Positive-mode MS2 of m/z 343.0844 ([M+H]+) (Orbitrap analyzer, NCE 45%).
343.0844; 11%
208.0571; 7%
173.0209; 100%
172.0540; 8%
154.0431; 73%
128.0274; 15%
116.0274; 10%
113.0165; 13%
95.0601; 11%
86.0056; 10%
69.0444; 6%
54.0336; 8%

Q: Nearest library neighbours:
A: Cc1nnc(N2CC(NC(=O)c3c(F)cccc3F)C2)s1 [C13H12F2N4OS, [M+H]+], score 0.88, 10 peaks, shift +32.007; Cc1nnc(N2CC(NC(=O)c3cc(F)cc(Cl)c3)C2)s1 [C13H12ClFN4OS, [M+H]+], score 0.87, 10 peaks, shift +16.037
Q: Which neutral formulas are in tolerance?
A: C10H16ClF5N2O3 (+0.5 ppm), C14H13F3N4OS (+2.7 ppm), C12H19FO8S (-3.9 ppm); 49 CHNOPSFCl formulas within 5 ppm
Q: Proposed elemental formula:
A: C14H13F3N4OS
Q: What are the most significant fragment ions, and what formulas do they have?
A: 173.0209 C8H4F3O+, 154.0431 C6H8N3S+, 128.0274 C4H6N3S+
Q: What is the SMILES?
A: c1cccc(C(=O)NC2CN(c3nnc(C)s3)C2)c1C(F)(F)F
